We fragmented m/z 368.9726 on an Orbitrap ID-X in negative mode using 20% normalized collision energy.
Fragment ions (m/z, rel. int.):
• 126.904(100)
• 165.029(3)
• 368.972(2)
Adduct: [M-H]-
Neutral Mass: 369.9814
Formula: C13H11IN2O3
Fragments: 165.029 C7H5N2O3-; 126.904 I-
Class: Benzenoids > Benzene and substituted derivatives > Benzoic acids and derivatives
Smiles: Cc1occc1C(=O)NNC(=O)c1ccccc1I
Name: N'-(2-iodobenzoyl)-2-methyl-3-furohydrazide
